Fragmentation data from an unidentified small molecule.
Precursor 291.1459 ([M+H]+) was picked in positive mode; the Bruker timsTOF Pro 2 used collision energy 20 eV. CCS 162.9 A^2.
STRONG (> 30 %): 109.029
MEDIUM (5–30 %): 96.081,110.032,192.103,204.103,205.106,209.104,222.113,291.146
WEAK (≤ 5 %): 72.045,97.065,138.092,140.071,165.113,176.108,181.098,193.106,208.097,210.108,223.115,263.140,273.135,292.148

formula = C14H18N4O3
smiles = Cc1ccoc1C(=O)N1CCCC(O)(Cn2ccnn2)C1
